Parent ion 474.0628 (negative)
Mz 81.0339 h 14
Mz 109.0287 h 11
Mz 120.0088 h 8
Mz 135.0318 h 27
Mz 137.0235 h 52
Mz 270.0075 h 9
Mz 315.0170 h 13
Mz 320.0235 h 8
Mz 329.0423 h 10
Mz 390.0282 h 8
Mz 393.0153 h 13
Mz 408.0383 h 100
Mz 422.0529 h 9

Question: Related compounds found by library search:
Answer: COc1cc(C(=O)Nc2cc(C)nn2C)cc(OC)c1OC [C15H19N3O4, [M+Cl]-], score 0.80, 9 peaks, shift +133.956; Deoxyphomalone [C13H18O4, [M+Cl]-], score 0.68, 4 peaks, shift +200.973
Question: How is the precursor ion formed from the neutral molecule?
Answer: [M+Cl]-
Question: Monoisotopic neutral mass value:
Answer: 439.0935
Question: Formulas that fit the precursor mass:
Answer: C22H18ClN3O5 (-0.2 ppm), C15H17F4N5O4S (-0.8 ppm), C16H18F5N5S2 (+2.3 ppm); 135 CHNOPSFCl formulas within 5 ppm
Question: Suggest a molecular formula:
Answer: C22H18ClN3O5
Question: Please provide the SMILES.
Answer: COc1cc(C(=O)Nc2ccc(Cl)c(-c3nc4ncccc4o3)c2)cc(OC)c1OC
Question: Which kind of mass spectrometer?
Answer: Orbitrap ID-X
Question: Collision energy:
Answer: NCE 60
